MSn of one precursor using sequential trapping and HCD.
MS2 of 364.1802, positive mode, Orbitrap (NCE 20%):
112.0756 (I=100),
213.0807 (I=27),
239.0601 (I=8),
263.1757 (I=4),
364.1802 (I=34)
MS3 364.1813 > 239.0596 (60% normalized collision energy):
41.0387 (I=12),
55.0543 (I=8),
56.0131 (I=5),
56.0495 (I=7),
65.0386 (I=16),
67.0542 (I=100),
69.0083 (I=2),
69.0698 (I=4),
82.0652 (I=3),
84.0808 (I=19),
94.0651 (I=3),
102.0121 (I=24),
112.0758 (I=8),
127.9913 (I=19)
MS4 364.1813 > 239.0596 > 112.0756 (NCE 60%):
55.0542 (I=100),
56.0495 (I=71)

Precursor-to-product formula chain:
C17H26N5O2S+ -(C8H15N)-> C9H11N4O2S+ -(C3HN3OS)-> C6H10NO+
1. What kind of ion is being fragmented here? [M+H]+
2. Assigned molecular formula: C17H25N5O2S
3. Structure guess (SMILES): O=C(Nc1nncs1)C1CCN(C(=O)NCC2CC3CCC2C3)CC1
